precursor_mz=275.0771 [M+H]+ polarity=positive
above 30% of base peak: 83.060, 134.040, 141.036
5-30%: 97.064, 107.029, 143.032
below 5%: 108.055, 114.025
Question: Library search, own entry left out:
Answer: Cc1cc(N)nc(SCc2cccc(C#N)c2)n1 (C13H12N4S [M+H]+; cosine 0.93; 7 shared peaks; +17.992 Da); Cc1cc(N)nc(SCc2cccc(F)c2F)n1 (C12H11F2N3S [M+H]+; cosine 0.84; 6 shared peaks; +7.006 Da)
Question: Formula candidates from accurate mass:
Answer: C12H16ClFN2S (-3.1 ppm), C13H11FN4S (+3.6 ppm), C9H16F2O5S (+4.3 ppm), C10H9F3N4O2 (+7.5 ppm); 38 CHNOPSFCl formulas within 10 ppm
Question: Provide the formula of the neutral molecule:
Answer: C13H11FN4S
Question: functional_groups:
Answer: nitrile, thioether, benzene ring, pyrimidine, aryl fluoride
Question: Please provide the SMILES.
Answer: Cc1cc(N)nc(SCc2cc(C#N)ccc2F)n1
Question: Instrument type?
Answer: Bruker timsTOF Pro 2
Question: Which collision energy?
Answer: 40 eV
Question: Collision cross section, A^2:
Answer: 164.5
